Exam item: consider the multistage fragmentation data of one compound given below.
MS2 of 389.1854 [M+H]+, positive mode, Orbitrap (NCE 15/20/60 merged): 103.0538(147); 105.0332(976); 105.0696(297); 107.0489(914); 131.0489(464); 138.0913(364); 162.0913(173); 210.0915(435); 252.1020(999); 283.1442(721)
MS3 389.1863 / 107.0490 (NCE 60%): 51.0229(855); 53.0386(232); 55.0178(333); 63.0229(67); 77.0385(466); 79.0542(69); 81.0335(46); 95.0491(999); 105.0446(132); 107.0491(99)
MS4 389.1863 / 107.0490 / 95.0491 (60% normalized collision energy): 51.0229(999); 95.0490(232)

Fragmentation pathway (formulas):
C24H25N2O3+, minus C17H18N2O2 gives C7H7O+, minus C gives C6H7O+
Formula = C24H24N2O3
Name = N-[(4-hydroxyphenyl)methyl]-N-methyl-3-phenyl-3-(phenylformamido)propanamide
Smiles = CN(Cc1ccc(O)cc1)C(=O)CC(NC(=O)c1ccccc1)c1ccccc1
